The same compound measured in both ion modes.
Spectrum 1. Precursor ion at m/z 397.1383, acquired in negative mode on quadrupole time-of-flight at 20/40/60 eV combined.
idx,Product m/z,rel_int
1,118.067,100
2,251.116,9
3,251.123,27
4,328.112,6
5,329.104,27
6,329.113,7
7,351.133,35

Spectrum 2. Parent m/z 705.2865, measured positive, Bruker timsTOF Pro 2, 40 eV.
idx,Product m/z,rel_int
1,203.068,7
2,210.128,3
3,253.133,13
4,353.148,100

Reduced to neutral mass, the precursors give 352.1401 from 397.1383 as [M+HCOO]-; 352.1396 from 705.2865 as [2M+H]+.
Question: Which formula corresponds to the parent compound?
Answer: C18H19F3N2O2
Question: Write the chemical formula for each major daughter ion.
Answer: from the [2M+H]+ precursor, 353.148 C18H20F3N2O2+, 253.133 C16H17N2O+, 203.068 C10H10F3O+
Question: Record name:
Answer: 1-benzyl-3-({4-[(2,2,2-trifluoroethoxy)methyl]phenyl}methyl)urea
Question: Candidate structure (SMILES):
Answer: O=C(NCc1ccccc1)NCc1ccc(COCC(F)(F)F)cc1
